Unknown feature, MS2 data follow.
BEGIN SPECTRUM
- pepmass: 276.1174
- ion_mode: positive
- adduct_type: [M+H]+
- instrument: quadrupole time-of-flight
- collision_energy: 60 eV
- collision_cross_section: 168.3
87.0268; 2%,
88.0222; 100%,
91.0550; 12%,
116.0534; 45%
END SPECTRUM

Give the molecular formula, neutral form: C14H17N3OS. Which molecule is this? 4-{[5-(3-methylphenyl)-1,2,4-oxadiazol-3-yl]methyl}thiomorpholine. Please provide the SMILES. Cc1cccc(-c2nc(CN3CCSCC3)no2)c1.
